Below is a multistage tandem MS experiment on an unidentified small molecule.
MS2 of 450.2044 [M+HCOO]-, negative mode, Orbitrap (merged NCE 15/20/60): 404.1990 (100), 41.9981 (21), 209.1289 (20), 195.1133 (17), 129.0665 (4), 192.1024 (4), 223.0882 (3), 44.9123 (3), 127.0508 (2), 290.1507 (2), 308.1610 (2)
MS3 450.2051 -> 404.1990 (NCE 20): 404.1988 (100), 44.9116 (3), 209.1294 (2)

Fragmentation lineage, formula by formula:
C22H29FN3O6- -(CH2O2)-> C21H27FN3O4-
Question: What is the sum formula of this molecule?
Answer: C21H28FN3O4
Question: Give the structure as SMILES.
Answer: CC1CC(C)CC2(C1)NC(=O)N(CC(=O)NC(C)C(O)c1ccc(F)cc1)C2=O
